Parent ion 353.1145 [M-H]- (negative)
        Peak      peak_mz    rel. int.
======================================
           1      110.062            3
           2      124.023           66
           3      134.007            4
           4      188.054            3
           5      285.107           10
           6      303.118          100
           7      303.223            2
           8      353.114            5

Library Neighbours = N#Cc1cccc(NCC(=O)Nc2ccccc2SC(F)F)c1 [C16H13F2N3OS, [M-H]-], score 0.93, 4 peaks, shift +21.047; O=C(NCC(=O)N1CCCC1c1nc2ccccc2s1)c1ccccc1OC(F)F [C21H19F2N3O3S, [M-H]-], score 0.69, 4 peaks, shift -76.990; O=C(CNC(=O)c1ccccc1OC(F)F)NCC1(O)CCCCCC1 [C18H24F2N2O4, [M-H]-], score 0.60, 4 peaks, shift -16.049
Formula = C17H20F2N2O2S
Precursor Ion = C17H19F2N2O2S-
Fragments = 303.118 C16H19N2O2S-, 285.107 C16H17N2OS-, 134.007 C7H4NS-, 124.023 C6H6NS-
Smiles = O=C(Nc1ccccc1SC(F)F)C1CCN(C(=O)C2CC2)CC1
Name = 1-cyclopropanecarbonyl-N-{2-[(difluoromethyl)sulfanyl]phenyl}piperidine-4-carboxamide
Instrument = Bruker timsTOF Pro 2
Collision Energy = stepped 20/40/60 eV
Ccs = 183.3
